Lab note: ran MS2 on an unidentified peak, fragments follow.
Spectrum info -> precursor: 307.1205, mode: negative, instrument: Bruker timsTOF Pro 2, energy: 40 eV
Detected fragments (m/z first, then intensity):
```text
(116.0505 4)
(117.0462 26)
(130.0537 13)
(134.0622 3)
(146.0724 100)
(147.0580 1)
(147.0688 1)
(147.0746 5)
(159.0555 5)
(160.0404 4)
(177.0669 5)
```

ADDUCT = [M-H]-
FORMULA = C17H16N4O2
SMILES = O=C(CNC(=O)c1ccccc1)NCc1nc2ccccc2[nH]1
